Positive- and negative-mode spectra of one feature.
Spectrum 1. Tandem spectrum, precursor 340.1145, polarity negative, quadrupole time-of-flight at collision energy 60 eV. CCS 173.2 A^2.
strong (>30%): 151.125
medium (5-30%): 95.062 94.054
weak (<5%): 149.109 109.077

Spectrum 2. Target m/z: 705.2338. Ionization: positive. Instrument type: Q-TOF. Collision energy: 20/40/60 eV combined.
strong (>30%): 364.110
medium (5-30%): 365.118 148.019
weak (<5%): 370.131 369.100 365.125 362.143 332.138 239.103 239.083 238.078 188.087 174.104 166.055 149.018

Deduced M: 341.1218 from 340.1145 as [M-H]-; 341.1223 from 705.2338 as [2M+Na]+.
formula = C15H20FN3O3S
fragments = from the [M-H]- precursor, 149.109 C9H13N2-; 95.062 C5H7N2-; 94.054 C5H6N2-
smiles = Cc1nn(CC(C)C)c(C)c1S(=O)(=O)Nc1c(O)cccc1F
